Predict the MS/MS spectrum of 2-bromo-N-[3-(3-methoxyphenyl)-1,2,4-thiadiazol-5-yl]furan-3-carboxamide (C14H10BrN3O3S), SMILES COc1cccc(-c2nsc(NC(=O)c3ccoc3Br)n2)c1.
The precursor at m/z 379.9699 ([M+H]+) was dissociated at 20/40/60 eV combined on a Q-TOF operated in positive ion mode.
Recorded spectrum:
m/z	INTENSITY
106.913	2.7
116.934	7.9
130.913	12.9
172.924	100.0
176.901	2.7
246.918	15.3
379.971	74.8
